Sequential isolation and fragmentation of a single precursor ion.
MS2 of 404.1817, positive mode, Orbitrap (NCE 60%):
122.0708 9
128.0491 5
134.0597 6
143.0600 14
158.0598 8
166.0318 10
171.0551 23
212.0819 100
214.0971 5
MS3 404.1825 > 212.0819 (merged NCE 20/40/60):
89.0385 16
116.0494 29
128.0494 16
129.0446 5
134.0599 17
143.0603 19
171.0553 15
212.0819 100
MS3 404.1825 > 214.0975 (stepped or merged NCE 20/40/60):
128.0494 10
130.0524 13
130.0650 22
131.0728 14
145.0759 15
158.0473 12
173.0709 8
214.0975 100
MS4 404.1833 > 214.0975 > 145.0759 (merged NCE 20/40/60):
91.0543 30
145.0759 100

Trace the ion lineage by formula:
C21H22N7O2+ -(C9H12N4O)-> C12H10N3O+
C21H22N7O2+ -(C9H10N4O)-> C12H12N3O+ -(C3H3NO)-> C9H9N2+
Which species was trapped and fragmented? [M+H]+. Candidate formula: C21H21N7O2. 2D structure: Cc1nnc(-c2ccc3ccn(CC(=O)N4CCN(c5ncccn5)CC4)c3c2)o1. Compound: 2-[6-(5-METHYL-1,3,4-OXADIAZOL-2-YL)-1H-INDOL-1-YL]-1-[4-(PYRIMIDIN-2-YL)PIPERAZIN-1-YL]ETHAN-1-ONE.
